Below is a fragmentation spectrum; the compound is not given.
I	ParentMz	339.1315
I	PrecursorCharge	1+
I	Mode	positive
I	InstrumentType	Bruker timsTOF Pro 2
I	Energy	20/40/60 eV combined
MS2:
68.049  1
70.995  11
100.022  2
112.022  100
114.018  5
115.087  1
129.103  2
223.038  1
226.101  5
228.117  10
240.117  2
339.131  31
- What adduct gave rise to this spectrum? [M+H]+
- Provide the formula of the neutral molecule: C15H22N4OS2
- SMILES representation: Cc1ncc(CN2CCN(Cc3cnc(C)s3)CC(O)C2)s1
